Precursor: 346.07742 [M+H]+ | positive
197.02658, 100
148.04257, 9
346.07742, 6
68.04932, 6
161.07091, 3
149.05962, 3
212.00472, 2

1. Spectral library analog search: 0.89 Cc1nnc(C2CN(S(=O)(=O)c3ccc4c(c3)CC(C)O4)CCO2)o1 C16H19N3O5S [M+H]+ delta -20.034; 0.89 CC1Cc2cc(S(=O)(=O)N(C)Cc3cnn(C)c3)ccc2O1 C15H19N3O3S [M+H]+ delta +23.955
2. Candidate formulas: C14H19NO5S2 (-0.9 ppm), C12H13F2N5O3S (-1.7 ppm), C10H7F4N9O (-2.4 ppm); 44 CHNOPSFCl formulas within 5 ppm
3. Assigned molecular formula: C14H19NO5S2
4. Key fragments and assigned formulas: 197.02658 C9H9O3S+, 148.04257 C5H10NO2S+, 68.04932 C4H6N+
5. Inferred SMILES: O=S(=O)(c1ccc2c(c1)CCCO2)N1CCC(S(C)(=O)=O)C1
6. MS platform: Orbitrap ID-X
7. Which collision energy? NCE 20%
